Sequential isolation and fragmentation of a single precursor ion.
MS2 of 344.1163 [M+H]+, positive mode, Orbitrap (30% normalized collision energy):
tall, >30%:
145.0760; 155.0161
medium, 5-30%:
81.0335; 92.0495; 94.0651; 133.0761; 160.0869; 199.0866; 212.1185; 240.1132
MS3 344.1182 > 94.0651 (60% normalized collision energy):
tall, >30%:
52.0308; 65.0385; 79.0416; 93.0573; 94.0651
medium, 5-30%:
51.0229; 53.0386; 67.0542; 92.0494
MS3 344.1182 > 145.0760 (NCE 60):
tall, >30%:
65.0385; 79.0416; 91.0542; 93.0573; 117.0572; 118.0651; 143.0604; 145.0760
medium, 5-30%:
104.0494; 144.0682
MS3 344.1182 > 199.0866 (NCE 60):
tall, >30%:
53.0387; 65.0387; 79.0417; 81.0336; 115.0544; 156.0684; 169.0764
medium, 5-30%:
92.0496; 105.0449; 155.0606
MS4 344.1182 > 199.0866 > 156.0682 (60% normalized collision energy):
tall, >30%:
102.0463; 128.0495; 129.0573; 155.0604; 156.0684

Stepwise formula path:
C16H18N5O2S+ -(C10H10N4O2S)-> C6H8N+
Formula	C16H17N5O2S
Smiles	CSCc1ccc(C(=O)Nc2nnn(Cc3ccncc3)c2C)o1
